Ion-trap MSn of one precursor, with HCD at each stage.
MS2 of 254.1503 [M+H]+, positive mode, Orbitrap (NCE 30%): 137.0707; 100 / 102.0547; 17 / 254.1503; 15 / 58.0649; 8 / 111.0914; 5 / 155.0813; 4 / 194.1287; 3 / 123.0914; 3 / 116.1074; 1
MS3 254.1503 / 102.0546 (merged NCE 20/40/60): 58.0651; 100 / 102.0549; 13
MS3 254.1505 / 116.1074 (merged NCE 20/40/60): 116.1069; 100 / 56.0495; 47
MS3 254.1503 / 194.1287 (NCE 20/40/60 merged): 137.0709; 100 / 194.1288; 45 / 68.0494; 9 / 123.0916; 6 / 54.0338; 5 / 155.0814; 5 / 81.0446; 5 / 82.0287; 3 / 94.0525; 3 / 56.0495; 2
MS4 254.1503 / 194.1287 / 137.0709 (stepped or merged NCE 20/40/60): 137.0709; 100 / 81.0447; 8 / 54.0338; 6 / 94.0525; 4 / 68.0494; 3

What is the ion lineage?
C12H20N3O3+, minus C8H12N2O gives C4H8NO2+
C12H20N3O3+, minus C2H4O2 gives C10H16N3O+, minus C3H7N gives C7H9N2O+
Elemental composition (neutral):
C12H19N3O3
Best-matching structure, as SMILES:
C(=O)(c1cc(CC)nn1C)N(CC)CCC(=O)O
